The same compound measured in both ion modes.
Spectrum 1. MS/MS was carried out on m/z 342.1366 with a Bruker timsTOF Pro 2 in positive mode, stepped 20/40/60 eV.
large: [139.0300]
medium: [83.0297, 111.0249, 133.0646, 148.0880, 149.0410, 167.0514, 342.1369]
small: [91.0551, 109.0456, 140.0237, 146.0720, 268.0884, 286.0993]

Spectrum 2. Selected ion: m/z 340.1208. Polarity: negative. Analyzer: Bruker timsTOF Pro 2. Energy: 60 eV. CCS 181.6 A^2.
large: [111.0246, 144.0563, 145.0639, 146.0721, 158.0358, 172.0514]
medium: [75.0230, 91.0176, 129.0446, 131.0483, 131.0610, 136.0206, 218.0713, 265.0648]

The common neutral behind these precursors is 341.1293 from 342.1366 as [M+H]+; 341.1281 from 340.1208 as [M-H]-.
Q: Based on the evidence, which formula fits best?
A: C17H16FN5O2
Q: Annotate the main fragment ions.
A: from the [M-H]- precursor, 144.0563 C8H6N3-, 136.0206 C7H3FNO-, 131.0483 C9H7O-, 111.0246 C9H3-, 91.0176 C6H3O-
Q: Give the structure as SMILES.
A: CCOc1c(F)cccc1C(=O)Nc1ccc(C)c(-n2cnnn2)c1
Q: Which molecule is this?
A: 2-ethoxy-3-fluoro-N-[4-methyl-3-(1H-1,2,3,4-tetrazol-1-yl)phenyl]benzamide
